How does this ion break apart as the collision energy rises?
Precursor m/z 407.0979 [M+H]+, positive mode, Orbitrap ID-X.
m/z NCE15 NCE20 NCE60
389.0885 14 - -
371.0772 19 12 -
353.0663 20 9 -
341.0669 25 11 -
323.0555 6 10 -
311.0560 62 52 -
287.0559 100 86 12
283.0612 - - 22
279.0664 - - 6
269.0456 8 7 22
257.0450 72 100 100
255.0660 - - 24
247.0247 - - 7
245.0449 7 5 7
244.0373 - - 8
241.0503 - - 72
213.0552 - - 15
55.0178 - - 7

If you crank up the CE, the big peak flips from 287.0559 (C15H11O6+) to 257.0450 (C14H9O5+).
1. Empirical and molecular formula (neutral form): C19H18O10
2. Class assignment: Benzopyrans / 1-benzopyrans
3. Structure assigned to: Lancerin
4. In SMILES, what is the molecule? O=c1c2cc(O)ccc2oc2c(C3OC(CO)C(O)C(O)C3O)c(O)cc(O)c12
5. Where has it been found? Polygala tenuifolia, Polygala caudata and others
